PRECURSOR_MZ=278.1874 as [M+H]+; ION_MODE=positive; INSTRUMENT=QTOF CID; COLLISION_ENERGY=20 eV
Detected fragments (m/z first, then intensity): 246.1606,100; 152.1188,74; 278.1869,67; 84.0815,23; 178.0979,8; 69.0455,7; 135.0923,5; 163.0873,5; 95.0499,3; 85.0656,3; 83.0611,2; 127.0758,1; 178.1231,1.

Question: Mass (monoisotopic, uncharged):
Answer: 277.1790
Question: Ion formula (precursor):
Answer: C15H24N3O2+
Question: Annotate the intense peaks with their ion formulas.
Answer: 246.1606 C14H20N3O+, 178.0979 C9H12N3O+, 163.0873 C9H11N2O+, 152.1188 C8H14N3+, 135.0923 C8H11N2+, 95.0499 C6H7O+, 84.0815 C5H10N+, 69.0455 C3H5N2+
Question: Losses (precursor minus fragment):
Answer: CH4O (methanol) to 246.1606
Question: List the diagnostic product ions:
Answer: 84.0815 = tetrahydropyridinium (piperidine type)
Question: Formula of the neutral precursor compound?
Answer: C15H23N3O2
Question: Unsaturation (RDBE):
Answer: 6
Question: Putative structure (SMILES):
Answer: O=C(CC1(OC)CCC1)N1CCCCC1c1ncc[nH]1
